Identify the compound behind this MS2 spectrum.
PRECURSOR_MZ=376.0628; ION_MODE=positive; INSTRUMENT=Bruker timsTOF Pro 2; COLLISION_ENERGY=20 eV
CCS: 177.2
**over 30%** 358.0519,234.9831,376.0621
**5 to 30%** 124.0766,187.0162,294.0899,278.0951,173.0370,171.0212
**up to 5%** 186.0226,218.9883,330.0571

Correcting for [M+H]+, the parent compound comes out at 376.0628 - 1.0073 = 375.0555 Da.
158 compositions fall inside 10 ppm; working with C15H18ClNO6S (+3.2 ppm; RDBE 7).
The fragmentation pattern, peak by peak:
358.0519 C15H17ClNO5S+, loss of water (H2O)
234.9831 C8H8ClO4S+, loss of C7H11NO2
173.0370 C8H10ClO2+, loss of C7H9NO4S
171.0212 C8H8ClO2+, loss of C7H11NO4S
124.0766 C7H10NO+, loss of C8H9ClO5S
Each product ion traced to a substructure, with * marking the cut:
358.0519 *C(=O)C1CC2CCC1N2S(=O)(=O)c1cc(Cl)c(OC)cc1OC
234.9831 *S(=O)(=O)c1cc(Cl)c(OC)cc1OC
173.0370 *c1cc(Cl)c(OC)cc1OC
171.0212 *c1cc(Cl)c(OC)cc1OC
Assigned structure c1(Cl)cc(S(=O)(=O)N2C3CCC2C(C(=O)O)C3)c(OC)cc1OC; molecular formula C15H18ClNO6S.
